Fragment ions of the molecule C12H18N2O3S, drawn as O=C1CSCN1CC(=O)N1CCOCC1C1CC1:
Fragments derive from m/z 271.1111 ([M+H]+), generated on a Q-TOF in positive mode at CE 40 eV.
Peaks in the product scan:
88.022	100	C3H6NS+
113.072	43	C5H9N2O+
116.017	34	C4H6NOS+
187.054	9	C7H11N2O2S+
